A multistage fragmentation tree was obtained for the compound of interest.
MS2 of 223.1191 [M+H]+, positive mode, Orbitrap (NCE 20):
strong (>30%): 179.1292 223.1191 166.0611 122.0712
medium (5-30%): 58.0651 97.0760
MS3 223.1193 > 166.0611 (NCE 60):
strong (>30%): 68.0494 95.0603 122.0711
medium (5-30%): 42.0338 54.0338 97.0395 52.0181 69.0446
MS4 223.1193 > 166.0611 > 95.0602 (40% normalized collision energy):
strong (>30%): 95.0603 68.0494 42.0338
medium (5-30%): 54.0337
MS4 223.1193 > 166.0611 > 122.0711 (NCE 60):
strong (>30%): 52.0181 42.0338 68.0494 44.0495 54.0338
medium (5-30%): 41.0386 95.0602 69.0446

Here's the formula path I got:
C10H15N4O2+ -(C3H7N)-> C7H8N3O2+ -(CO2)-> C6H8N3+
Anyone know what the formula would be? C10H14N4O2
In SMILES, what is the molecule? CN1CCN(c2cnc(C(=O)O)cn2)CC1
